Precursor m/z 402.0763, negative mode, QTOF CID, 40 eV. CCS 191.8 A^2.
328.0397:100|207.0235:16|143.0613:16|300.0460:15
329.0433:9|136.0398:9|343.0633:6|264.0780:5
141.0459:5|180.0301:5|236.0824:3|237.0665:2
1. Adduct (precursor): [M-H]-
2. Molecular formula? C18H17N3O6S
3. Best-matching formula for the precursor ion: C18H16N3O6S-
4. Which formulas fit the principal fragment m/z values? 328.0397 C15H10N3O4S-; 207.0235 C9H7N2O2S-; 180.0301 C8H6NO4-; 143.0613 C9H7N2-; 141.0459 C9H5N2-; 136.0398 C7H6NO2-
5. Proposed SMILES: COc1cc(C(=O)O)cc(NS(=O)(=O)c2cnn(-c3ccccc3)c2)c1OC
